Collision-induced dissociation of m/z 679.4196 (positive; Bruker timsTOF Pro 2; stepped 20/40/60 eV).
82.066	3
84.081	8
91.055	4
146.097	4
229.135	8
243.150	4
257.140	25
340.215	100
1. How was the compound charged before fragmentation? [2M+H]+
2. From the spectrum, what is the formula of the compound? C19H25N5O
3. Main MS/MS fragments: 340.215 C19H26N5O+, 257.140 C14H17N4O+, 84.081 C5H10N+
4. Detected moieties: amide; secondary amine; benzene ring; piperidine
5. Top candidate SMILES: Cc1c(C(=O)N(Cc2ccccc2)C2CC2)nnn1C1CCNCC1
